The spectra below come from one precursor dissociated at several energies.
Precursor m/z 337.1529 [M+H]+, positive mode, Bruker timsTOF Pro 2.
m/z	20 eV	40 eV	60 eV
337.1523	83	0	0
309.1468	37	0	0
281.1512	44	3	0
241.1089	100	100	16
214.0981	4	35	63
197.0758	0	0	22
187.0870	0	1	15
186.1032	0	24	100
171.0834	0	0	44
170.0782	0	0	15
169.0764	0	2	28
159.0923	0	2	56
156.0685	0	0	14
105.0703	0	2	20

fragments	241.1089 C13H13N4O+; 105.0703 C8H9+
formula	C16H16N8O
smiles	Cc1cc(C)cc(-n2ncc3c(=O)n(Cc4nnn(C)n4)cnc32)c1
